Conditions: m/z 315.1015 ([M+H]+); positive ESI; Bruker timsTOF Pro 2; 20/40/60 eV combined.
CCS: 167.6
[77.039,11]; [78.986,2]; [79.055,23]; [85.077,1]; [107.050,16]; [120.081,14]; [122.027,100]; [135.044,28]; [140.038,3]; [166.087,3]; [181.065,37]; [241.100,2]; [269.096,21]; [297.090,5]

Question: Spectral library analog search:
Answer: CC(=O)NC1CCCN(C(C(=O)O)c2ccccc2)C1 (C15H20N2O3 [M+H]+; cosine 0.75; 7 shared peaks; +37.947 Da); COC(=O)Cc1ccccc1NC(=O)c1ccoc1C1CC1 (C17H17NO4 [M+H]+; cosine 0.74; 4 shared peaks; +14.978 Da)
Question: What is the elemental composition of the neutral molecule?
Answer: C13H18N2O5S
Question: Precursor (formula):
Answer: C13H19N2O5S+
Question: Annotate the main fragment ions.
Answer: 269.096 C12H17N2O3S+; 135.044 C8H7O2+; 122.027 C3H8NO2S+; 107.050 C7H7O+; 79.055 C6H7+
Question: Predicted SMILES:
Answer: CN(C(=O)CN(C)S(C)(=O)=O)C(C(=O)O)c1ccccc1
